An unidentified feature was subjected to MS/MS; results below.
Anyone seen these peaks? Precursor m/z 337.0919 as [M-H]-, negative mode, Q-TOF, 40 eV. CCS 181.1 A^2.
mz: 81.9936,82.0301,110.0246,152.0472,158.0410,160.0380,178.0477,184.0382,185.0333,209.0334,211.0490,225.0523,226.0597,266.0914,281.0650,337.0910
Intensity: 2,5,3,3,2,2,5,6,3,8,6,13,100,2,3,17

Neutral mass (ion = [M-H]-): 337.0919 + 1.0073 = 338.0992 Da.
Formula: C15H13F3N4O2, +0.3 ppm, RDBE 10 (one of 86 candidates at 10 ppm).
Explaining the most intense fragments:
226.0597 C10H7F3N3-, loss of C5H5NO2
211.0490 C10H6F3N2-, loss of C5H6N2O2
209.0334 C10H4F3N2-, loss of C5H8N2O2
178.0477 C10H6F2N-, loss of C5H6FN3O2
82.0301 C4H4NO-, loss of C11H8F3N3O
Each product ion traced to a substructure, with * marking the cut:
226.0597 *Nc1ccn(-c2cccc(C(F)(F)F)c2)n1
211.0490 *c1ccn(-c2cccc(C(F)(F)F)c2)n1
209.0334 *c1ccn(-c2cccc(C(F)(F)F)c2)n1
82.0301 *C1CCC(=O)N1
It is (2R)-5-oxo-N-{1-[3-(trifluoromethyl)phenyl]-1H-pyrazol-3-yl}pyrrolidine-2-carboxamide, C15H13F3N4O2; SMILES string O=C1CCC(C(=O)Nc2ccn(-c3cccc(C(F)(F)F)c3)n2)N1.
